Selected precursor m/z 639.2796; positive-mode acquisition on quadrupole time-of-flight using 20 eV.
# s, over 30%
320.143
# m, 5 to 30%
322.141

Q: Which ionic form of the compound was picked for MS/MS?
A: [2M+H]+
Q: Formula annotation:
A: C16H21N3O2S
Q: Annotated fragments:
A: 320.143 C16H22N3O2S+
